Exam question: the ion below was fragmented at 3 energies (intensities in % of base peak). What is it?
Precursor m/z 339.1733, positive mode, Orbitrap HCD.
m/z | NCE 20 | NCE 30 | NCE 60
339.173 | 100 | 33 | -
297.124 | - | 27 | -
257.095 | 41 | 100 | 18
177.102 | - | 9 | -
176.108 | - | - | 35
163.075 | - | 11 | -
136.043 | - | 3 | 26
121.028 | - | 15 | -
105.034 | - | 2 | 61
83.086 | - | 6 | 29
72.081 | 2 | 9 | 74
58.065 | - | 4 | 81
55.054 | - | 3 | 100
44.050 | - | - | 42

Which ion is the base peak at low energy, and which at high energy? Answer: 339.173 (C17H27N2O3S+) and 55.054 (C4H7+), respectively.
Question: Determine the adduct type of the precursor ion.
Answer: [M+H]+
Question: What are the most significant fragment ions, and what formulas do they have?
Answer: 257.095 C11H17N2O3S+, 176.108 C11H14NO+, 136.043 C4H10NO2S+, 105.034 C7H5O+, 83.086 C6H11+, 72.081 C4H10N+, 58.065 C3H8N+, 55.054 C4H7+
Question: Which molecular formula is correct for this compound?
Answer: C17H26N2O3S
Question: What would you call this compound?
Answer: N-cyclohexyl-4-(diethylsulfamoyl)benzamide
Question: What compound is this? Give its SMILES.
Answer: CCN(CC)S(=O)(=O)c1ccc(C(=O)NC2CCCCC2)cc1
